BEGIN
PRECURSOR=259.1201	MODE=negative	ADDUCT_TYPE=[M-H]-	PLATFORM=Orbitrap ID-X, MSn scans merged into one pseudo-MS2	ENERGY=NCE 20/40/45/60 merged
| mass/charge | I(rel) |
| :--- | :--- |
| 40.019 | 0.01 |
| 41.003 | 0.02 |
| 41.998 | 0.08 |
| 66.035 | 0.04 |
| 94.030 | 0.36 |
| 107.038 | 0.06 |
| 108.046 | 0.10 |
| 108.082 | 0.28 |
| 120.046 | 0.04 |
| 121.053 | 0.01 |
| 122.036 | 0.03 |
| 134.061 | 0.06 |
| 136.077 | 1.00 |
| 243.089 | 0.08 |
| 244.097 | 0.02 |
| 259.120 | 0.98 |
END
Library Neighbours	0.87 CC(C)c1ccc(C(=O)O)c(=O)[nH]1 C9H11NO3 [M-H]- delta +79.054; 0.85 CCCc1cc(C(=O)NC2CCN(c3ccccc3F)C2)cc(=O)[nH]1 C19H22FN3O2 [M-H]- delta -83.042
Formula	C13H16N4O2
Diagnostic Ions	41.998 = cyanate
Rdbe	8
Groups	amide, pyridine, pyrazole
Smiles	CC(C)c1cc(C(=O)Nc2ccnn2C)cc(=O)[nH]1
Name	2-hydroxy-N-(1-methyl-1H-pyrazol-5-yl)-6-(propan-2-yl)pyridine-4-carboxamide
